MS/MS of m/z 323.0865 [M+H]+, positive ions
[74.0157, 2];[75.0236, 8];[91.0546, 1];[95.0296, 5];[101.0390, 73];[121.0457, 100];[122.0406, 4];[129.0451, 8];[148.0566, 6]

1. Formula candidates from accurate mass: C15H15FN2O3S (+1.5 ppm), C12H19ClF4OS (+3.4 ppm), C11H14F3N4O2P (-4.4 ppm), C7H11F5N6O3 (-6.4 ppm), C17H13F3O3 (-7.6 ppm); 85 CHNOPSFCl formulas within 10 ppm
2. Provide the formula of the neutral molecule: C15H15FN2O3S
3. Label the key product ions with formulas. 148.0566 C9H7FN+, 95.0296 C6H4F+
4. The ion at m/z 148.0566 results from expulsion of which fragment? C6H9NO3S
5. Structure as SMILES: C#CCN(Cc1coc(-c2ccc(F)cc2)n1)S(=O)(=O)CC
6. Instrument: Bruker timsTOF Pro 2
7. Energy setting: 60 eV
8. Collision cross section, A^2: 167.7
